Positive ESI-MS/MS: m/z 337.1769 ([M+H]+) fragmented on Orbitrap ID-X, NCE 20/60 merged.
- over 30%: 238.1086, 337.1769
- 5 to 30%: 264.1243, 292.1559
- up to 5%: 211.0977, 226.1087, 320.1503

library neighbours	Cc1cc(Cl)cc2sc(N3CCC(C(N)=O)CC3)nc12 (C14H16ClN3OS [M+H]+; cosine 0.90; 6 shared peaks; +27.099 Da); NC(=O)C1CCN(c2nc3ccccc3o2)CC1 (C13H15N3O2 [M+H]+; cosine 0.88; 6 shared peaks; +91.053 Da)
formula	C18H20N6O
fragments	292.1559 C17H18N5+; 264.1243 C15H14N5+; 238.1086 C13H12N5+
name	1-[1-(2-methylphenyl)-1H-pyrazolo[3,4-d]pyrimidin-4-yl]piperidine-4-carboxamide
smiles	Cc1ccccc1-n1ncc2c(N3CCC(C(N)=O)CC3)ncnc21
